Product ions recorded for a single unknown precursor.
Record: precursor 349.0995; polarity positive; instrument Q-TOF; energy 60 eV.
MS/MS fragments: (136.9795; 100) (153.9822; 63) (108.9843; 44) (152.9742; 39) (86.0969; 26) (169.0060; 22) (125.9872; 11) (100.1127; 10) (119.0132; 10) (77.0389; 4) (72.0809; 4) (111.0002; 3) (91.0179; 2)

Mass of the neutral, [M+H]+ basis: 349.0995 - 1.0073 = 348.0922 Da
111 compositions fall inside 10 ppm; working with C14H21ClN2O4S (+3.4 ppm; RDBE 5).
Top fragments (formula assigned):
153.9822 C7H3ClO2+, loss of C7H19N2O2S
152.9742 C7H2ClO2+, loss of C7H20N2O2S
136.9795 C7H2ClO+, loss of C7H20N2O3S
119.0132 C7H3O2+, loss of C7H19ClN2O2S
108.9843 C6H2Cl+, loss of C8H20N2O4S
100.1127 C6H14N+, loss of C8H8ClNO4S
86.0969 C5H12N+, loss of C9H10ClNO4S
Structural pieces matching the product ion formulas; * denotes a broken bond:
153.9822 *OC(=O)c1ccc(*)cc1Cl
152.9742 *OC(=O)c1ccc(*)cc1Cl
136.9795 *C(=O)c1ccc(*)cc1Cl
108.9843 *c1ccc(*)c(Cl)c1
Identity: methyl 2-chloro-4-{[2-(diethylamino)ethyl]sulfamoyl}benzoate, C14H21ClN2O4S, structure CCN(CC)CCNS(=O)(=O)c1ccc(C(=O)OC)c(Cl)c1.
